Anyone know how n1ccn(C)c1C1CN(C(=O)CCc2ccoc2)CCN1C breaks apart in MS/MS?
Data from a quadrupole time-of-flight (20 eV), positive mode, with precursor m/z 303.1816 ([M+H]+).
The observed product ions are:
peak_mz | Intensity | label
83.061 | 79 | C4H7N2+
98.084 | 2 | C5H10N2+
99.092 | 7 | C5H11N2+
221.129 | 100 | C12H17N2O2+
303.182 | 69 | C16H23N4O2+
